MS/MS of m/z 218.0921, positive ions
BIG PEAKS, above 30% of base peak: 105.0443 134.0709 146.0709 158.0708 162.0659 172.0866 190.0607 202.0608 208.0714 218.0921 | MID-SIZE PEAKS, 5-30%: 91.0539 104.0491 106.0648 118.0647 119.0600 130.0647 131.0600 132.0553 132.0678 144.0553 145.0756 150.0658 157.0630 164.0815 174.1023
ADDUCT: [M+H]+
CANDIDATE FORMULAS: C11H11N3O2 (-1.4 ppm), C8H15ClF3N (+1.4 ppm), C6H11F4N3O (+4.6 ppm); 4 CHNOPSFCl formulas within 5 ppm
FORMULA: C11H11N3O2
PRECURSOR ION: C11H12N3O2+
FRAGMENTS: 202.0608 C10H8N3O2+; 190.0607 C9H8N3O2+; 172.0866 C10H10N3+
GROUPS: carboxylic acid; pyridine; pyrazole
SMILES: n1cc2c(C(=O)O)cc(C3CC3)nc2n1C
INSTRUMENT: Orbitrap ID-X
COLLISION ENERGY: 45% (normalized)
